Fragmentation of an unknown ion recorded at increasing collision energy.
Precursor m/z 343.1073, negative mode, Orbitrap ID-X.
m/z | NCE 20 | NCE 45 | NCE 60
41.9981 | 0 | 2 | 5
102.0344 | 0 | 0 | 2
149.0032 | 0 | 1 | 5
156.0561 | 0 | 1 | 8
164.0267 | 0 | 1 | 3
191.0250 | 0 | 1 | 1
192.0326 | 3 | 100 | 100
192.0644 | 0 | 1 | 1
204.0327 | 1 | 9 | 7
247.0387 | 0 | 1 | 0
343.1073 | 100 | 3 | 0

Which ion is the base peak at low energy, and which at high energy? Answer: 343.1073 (C16H16ClN6O-) and 192.0326 (C9H7ClN3-), respectively.
{"adduct": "[M-H]-", "formula": "C16H17ClN6O", "smiles": "Cc1nn(C)cc1C(=O)NCCc1nc(-c2ccc(Cl)cc2)n[nH]1"}
